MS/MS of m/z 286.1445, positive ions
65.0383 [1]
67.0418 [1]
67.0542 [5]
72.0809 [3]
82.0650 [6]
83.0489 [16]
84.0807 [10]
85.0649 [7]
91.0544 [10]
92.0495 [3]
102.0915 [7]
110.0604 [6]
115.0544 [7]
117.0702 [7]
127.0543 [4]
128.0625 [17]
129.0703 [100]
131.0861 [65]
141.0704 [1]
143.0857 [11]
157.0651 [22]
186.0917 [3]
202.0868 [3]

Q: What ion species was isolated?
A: [M+H]+
Q: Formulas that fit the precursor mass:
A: C8H21FN5O3P (+2.2 ppm), C17H19NO3 (+2.6 ppm), C11H21F2NO5 (-5.5 ppm), C11H20N5O2P (+6.2 ppm), C9H24ClN5OS (-6.3 ppm); 23 CHNOPSFCl formulas within 10 ppm
Q: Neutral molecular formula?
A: C17H19NO3
Q: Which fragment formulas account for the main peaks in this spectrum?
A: 157.0651 C11H9O+; 131.0861 C10H11+; 129.0703 C10H9+; 128.0625 C10H8+; 83.0489 C5H7O+
Q: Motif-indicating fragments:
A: 91.0544 = benzyl/tropylium
Q: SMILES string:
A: O=C1CC2(CCc3ccccc32)C(=O)N1CC1CCOC1
Q: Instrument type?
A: Bruker timsTOF Pro 2
Q: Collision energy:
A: 40 eV
Q: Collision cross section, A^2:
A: 165.2
